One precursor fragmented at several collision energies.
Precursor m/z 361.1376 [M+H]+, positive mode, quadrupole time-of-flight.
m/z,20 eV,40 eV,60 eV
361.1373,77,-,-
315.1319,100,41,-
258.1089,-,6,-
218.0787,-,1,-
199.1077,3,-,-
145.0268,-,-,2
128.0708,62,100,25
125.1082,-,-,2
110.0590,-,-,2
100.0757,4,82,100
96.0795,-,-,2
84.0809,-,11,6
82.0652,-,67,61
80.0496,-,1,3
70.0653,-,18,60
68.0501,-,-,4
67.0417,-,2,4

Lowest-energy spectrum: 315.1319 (C15H18F3N2O2+) on top. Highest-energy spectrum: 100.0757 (C5H10NO+) on top.
{"fragments": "315.1319 C15H18F3N2O2+, 128.0708 C6H10NO2+, 100.0757 C5H10NO+, 84.0809 C5H10N+, 82.0652 C5H8N+, 70.0653 C4H8N+", "formula": "C16H19F3N2O4", "smiles": "C(=O)(CN1CCCC1C(=O)O)NCCOc1ccc(C(F)(F)F)cc1"}
